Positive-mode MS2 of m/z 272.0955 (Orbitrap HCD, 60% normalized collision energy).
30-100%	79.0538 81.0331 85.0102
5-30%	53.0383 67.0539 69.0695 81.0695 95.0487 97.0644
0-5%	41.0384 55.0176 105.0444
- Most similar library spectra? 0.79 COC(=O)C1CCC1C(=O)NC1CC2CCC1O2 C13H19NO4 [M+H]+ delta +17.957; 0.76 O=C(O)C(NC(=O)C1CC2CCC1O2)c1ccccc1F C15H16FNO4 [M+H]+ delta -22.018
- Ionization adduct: [M+H]+
- Empirical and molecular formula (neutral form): C12H17NO4S
- What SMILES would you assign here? O=C(O)C1CC(NC(=O)C2CC3CCC2O3)CS1
